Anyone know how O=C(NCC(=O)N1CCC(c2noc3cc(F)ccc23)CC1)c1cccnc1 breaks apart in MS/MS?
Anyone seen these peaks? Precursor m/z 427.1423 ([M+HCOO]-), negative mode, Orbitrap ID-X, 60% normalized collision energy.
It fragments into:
Product m/z,Relative,annotation
41.998,0.02,CNO-
44.998,0.19,
111.025,0.13,
117.045,0.18,C7H5N2-
133.040,0.03,C7H5N2O-
136.020,1.00,
138.036,0.09,C7H5FNO-
140.051,0.08,
161.035,0.14,C8H5N2O2-
176.051,0.03,
202.067,0.13,
219.093,0.07,
